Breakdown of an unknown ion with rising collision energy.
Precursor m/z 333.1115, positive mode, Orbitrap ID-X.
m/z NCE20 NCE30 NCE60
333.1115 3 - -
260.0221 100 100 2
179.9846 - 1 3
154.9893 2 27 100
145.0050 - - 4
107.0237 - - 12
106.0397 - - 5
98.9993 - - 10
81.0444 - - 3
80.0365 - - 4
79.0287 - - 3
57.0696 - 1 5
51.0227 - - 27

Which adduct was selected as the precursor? [M+H]+
Which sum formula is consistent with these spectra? C16H17ClN4O2
Structure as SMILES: CC(C)CNC(=O)c1ccc(NC(=O)c2ccnnc2)cc1Cl
